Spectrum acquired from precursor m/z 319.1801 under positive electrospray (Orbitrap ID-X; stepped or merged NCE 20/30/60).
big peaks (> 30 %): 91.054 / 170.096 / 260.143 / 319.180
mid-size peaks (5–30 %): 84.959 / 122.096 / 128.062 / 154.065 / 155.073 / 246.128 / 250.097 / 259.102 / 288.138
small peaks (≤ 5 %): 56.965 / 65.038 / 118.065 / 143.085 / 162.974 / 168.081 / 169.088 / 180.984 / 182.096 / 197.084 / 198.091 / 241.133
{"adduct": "[M+H]+", "formula": "C21H22N2O", "groups": "amide, benzene ring", "smiles": "Cc1ccc(-n2cccc2CC(=O)N(C)Cc2ccccc2)cc1"}
